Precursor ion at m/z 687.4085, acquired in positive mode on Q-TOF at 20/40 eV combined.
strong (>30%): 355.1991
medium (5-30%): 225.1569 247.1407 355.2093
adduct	[2M+Na]+
neutral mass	332.2100
formula	C19H28N2O3
fragments	355.1991 C19H28N2NaO3+; 225.1569 C10H22N2NaO2+
groups	amide; methoxy; tertiary amine; benzene ring; pyrrolidine
smiles	COC1CC(CN2CCCC2)N(C(=O)COc2cccc(C)c2)C1
